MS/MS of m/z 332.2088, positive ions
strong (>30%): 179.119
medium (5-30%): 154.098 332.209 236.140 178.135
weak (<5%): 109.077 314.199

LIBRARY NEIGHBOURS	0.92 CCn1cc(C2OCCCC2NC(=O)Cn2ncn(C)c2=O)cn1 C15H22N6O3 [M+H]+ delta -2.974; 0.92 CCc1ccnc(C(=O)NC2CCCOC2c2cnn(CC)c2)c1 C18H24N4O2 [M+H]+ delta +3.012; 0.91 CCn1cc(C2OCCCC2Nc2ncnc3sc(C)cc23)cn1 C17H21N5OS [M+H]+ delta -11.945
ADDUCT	[M+H]+
FORMULA	C17H25N5O2
PRECURSOR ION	C17H26N5O2+
SMILES	CCn1cc(C2OCCCC2NC(=O)Cn2nc(C)cc2C)cn1
INSTRUMENT	Bruker timsTOF Pro 2
COLLISION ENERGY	20 eV
CCS	175.4
